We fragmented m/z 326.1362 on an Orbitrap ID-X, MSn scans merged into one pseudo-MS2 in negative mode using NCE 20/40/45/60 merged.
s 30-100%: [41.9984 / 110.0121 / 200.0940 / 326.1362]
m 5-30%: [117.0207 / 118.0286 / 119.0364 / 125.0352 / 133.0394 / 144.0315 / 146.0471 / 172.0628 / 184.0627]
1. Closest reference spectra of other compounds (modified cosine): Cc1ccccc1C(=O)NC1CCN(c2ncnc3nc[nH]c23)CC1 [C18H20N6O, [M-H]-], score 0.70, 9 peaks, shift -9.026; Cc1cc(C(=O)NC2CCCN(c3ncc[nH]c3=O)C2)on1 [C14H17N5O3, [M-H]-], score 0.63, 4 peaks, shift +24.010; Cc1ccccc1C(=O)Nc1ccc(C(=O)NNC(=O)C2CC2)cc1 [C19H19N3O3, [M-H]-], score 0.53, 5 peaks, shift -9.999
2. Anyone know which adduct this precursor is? [M-H]-
3. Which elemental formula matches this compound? C15H17N7O2
4. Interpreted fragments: 200.0940 C10H10N5-, 146.0471 C6H4N5-, 110.0121 C4H2N2O2-
5. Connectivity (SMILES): COc1cnc(OC2CCN(c3ncnc4nc[nH]c34)CC2)nc1
6. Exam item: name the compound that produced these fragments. 6-{4-[(5-methoxypyrimidin-2-yl)oxy]piperidin-1-yl}-9H-purine
